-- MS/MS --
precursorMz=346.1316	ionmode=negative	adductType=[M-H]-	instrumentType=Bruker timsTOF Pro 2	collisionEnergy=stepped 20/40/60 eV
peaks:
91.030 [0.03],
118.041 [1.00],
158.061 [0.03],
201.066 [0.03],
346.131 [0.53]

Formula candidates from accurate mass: C19H17N5O2 (+1.9 ppm), C11H21N7O4S (+3.8 ppm), C15H23ClFN3O3 (-6.7 ppm), C16H27ClNO3P (-8.2 ppm), C24H17N3 (-9.7 ppm); 64 CHNOPSFCl formulas within 10 ppm
Deduce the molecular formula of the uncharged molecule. C19H17N5O2
Substructures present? amide; nitrile; pyridine; furan
Deduced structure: C(=O)(NCCNc1ncccc1C#N)c1ccc(-c2ccco2)nc1C
